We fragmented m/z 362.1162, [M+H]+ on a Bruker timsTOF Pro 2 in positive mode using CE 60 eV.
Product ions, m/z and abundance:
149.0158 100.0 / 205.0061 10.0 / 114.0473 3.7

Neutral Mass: 361.1081
Fragments: 205.0061 C11H6ClO2+, 149.0158 C9H6Cl+, 114.0473 C9H6+
Formula: C19H20ClNO4
Smiles: c1(Cl)ccccc1-c1ccc(C(=O)N2CCCC(CCC(=O)O)C2)o1
Name: 3-{1-[5-(2-chlorophenyl)furan-2-carbonyl]piperidin-3-yl}propanoic acid
